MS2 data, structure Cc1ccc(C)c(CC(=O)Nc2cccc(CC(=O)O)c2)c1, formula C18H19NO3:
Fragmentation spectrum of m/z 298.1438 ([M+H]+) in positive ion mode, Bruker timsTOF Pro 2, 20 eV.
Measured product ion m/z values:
108.0810 (I=6)[C7H10N+] 117.0704 (I=8)[C9H9+] 145.0653 (I=40)[C10H9O+] 224.1430 (I=5)[C16H18N+] 252.1388 (I=100)[C17H18NO+] 298.1441 (I=12)[C18H20NO3+]
